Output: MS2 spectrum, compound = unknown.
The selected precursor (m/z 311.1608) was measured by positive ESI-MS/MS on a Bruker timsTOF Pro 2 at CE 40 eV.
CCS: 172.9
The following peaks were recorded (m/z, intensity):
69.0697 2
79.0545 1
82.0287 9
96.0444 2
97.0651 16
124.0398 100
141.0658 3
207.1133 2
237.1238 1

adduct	[M+H]+
formula	C15H22N2O5
smiles	C(=O)(NC(C(=O)OCC)C1CCOCC1)c1nc(C)oc1C
